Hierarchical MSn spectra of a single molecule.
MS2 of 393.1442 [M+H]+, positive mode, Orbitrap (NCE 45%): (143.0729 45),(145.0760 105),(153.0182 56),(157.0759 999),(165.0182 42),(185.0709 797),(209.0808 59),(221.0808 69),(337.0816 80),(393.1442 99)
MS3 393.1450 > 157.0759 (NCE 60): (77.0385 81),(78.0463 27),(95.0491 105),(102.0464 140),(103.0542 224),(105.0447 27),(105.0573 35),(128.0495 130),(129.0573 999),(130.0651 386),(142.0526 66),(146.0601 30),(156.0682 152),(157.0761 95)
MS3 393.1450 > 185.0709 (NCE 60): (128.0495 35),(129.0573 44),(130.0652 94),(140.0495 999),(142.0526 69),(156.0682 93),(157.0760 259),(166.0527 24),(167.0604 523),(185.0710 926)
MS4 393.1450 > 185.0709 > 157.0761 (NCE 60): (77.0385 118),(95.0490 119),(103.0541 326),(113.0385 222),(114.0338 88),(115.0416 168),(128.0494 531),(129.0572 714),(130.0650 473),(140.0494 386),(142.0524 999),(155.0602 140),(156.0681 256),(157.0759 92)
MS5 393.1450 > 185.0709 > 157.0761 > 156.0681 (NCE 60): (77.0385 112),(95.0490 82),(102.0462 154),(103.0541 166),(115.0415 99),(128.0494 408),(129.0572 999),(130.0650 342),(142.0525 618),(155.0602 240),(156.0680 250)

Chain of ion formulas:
C22H21N2O5+ -(C12H12O5)-> C10H9N2+
C22H21N2O5+ -(C11H12O4)-> C11H9N2O+ -(CO)-> C10H9N2+ -(H)-> C10H8N2+
Formula	C22H20N2O5
Smiles	c12cccnc1cccc2NC(=O)COc1cc(O)c2c(c1)OC(C)(C)CC2=O
